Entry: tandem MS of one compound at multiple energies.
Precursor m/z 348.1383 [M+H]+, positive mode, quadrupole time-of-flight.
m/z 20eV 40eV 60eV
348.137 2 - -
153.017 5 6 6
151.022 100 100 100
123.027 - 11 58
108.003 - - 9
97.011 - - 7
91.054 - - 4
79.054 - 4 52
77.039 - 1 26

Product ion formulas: 151.022 C8H7OS+, 123.027 C7H7S+, 79.054 C6H7+, 77.039 C6H5+
Deduce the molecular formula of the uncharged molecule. C17H21N3O3S
Annotated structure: CSc1ccc(C(=O)N2CCOCC2c2noc(C(C)C)n2)cc1
